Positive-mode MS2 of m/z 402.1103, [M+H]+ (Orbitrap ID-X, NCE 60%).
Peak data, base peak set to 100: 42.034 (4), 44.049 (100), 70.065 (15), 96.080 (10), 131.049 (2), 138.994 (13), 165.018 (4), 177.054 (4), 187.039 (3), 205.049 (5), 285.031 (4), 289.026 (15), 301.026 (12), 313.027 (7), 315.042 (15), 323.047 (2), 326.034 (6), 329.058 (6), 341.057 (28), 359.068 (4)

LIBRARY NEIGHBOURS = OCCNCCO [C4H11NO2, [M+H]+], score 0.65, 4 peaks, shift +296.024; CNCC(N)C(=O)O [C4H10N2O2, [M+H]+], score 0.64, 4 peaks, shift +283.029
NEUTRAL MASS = 401.1030
CANDIDATE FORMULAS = C21H20ClNO5 (+0.1 ppm), C19H22ClF2NO2S (+0.6 ppm), C16H21Cl2F4N3 (-4.6 ppm); 90 CHNOPSFCl formulas within 5 ppm
FORMULA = C21H20ClNO5
PRECURSOR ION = C21H21ClNO5+
FRAGMENTS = 341.057 C19H14ClO4+; 315.042 C17H12ClO4+; 289.026 C15H10ClO4+; 70.065 C4H8N+; 44.049 C2H6N+
DIAGNOSTIC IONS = 70.065 = pyrrolinium (proline/pyrrolidine immonium)
SMILES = CN1CCC(c2c(O)cc(O)c3c(=O)cc(-c4ccccc4Cl)oc23)C1CO
NAME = riviciclib
